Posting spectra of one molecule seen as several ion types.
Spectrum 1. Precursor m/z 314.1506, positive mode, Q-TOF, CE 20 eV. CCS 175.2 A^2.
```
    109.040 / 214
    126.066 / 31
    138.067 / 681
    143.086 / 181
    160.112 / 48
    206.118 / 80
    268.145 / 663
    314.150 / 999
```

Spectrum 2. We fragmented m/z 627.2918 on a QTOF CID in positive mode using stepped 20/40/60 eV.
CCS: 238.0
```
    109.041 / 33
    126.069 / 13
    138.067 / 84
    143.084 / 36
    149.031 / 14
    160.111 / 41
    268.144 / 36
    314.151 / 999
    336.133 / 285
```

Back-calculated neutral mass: 313.1433 from 314.1506 as [M+H]+; 313.1423 from 627.2918 as [2M+H]+.
Proposed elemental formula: C17H19N3O3. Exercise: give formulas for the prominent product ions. from the [M+H]+ precursor, 268.145 C16H18N3O+; 206.118 C12H16NO2+; 143.086 C11H11+; 138.067 C6H8N3O+; 109.040 C5H5N2O+. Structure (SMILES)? Cc1cc(C(=O)N2CCC(C(=O)O)(c3ccccc3)CC2)n[nH]1.
